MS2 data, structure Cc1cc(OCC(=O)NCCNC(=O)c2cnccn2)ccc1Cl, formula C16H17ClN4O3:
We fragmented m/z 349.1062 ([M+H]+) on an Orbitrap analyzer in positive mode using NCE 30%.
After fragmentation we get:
150.0659 999 C7H8N3O+
226.0629 543 C11H13ClNO2+
149.0820 191 C7H9N4+
85.0520 77 C4H7NO+
161.0820 74 C8H9N4+
225.0788 68 C11H14ClN2O+
331.0953 62 C16H16ClN4O2+
155.0257 55 C8H8ClO+
179.0927 48 C8H11N4O+
349.1039 34
125.0343 31 C5H5N2O2+
44.0494 23 C2H6N+
189.0769 23 C9H9N4O+
